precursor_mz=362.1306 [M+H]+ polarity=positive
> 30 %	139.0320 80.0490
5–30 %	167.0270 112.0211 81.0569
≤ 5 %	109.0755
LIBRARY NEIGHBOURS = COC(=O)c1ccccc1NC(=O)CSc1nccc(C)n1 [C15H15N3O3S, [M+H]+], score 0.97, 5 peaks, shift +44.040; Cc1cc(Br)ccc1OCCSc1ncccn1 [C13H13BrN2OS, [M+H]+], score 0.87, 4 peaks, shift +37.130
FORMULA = C21H19N3OS
PRECURSOR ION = C21H20N3OS+
FRAGMENTS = 167.0270 C7H7N2OS+, 139.0320 C6H7N2S+
GROUPS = amide, thioether, benzene ring, pyrimidine
SMILES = c1ccc2c(c1)N(C(=O)CSc1nccc(C)n1)c1ccccc1CC2
INSTRUMENT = Orbitrap ID-X
COLLISION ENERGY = NCE 60%
